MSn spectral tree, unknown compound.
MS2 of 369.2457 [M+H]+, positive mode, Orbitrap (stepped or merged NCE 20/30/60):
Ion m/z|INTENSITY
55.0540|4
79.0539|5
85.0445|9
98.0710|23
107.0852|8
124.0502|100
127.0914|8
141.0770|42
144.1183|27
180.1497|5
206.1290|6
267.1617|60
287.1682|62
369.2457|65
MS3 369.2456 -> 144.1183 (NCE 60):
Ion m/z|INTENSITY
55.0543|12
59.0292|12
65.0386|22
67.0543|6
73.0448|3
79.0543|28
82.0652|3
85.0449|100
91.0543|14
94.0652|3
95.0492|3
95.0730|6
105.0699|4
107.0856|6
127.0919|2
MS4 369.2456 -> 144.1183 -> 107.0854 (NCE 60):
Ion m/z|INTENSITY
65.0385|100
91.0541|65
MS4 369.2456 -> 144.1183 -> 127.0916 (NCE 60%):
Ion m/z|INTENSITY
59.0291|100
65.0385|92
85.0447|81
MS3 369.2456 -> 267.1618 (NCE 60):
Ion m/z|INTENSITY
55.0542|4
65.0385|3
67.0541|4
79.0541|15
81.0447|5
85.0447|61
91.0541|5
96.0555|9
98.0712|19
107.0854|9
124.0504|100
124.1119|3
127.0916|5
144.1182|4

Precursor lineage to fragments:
C19H31F2N4O+ -(C11H16FN3O)-> C8H15FN+ -(FH4N)-> C8H11+
C19H31F2N4O+ -(C11H16FN3O)-> C8H15FN+ -(H3N)-> C8H12F+
C19H31F2N4O+ -(C6H11F)-> C13H20FN4O+
Q: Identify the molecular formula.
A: C19H30F2N4O
Q: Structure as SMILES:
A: Cc1cn(C2CCCCC2)nc1NC(=O)NC(C)C1CCC(F)(F)CC1
